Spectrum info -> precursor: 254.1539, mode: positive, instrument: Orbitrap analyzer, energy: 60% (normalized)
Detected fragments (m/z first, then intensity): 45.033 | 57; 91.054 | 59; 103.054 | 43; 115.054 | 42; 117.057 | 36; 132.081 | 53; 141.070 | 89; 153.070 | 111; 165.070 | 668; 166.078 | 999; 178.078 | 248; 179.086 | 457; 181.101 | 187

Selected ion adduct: [M+H]+. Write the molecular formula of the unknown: C17H19NO. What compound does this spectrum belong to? Nefopam. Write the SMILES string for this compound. CN1CCOC(c2ccccc2)c2ccccc2C1.
